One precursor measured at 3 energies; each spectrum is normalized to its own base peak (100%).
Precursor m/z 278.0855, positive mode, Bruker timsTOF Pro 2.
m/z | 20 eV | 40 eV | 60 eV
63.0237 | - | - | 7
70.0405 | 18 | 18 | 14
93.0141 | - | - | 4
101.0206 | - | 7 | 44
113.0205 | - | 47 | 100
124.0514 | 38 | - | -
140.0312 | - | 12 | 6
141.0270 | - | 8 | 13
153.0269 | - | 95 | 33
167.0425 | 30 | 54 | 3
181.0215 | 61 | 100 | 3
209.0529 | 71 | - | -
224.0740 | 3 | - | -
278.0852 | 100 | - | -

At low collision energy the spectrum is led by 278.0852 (C12H10F2N5O+); at high energy, 113.0205 (C6H3F2+) takes over.
Question: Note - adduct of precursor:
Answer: [M+H]+
Question: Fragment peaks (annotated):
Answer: 209.0529 C10H7F2N2O+, 181.0215 C8H3F2N2O+, 167.0425 C8H5F2N2+, 153.0269 C7H3F2N2+, 113.0205 C6H3F2+, 70.0405 C2H4N3+
Question: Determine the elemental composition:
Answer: C12H9F2N5O
Question: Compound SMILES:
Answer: Fc1ccc(-c2noc(CCn3cncn3)n2)cc1F
